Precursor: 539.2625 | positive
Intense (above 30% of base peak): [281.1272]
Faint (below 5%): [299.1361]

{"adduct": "[2M+Na]+", "neutral_mass": "258.1368", "formula": "C15H18N2O2", "fragments": "281.1272 C15H18N2NaO2+", "rdbe": "8", "instrument": "Bruker timsTOF Pro 2", "collision_energy": "40 eV", "ccs": "230.1"}
